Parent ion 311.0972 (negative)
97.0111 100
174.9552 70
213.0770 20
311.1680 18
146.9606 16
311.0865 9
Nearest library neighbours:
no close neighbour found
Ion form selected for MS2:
[M-H]-
Monoisotopic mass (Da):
312.1045
Candidate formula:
C16H16N4OS
Which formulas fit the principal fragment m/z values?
97.0111 C5H5S-
Which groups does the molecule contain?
amide; pyridine; thiophene; pyrazole
Inferred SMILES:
Cn1cc(-c2cc(CNC(=O)Cc3cccs3)ccn2)cn1
Instrument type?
Orbitrap ID-X
Which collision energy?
NCE 30
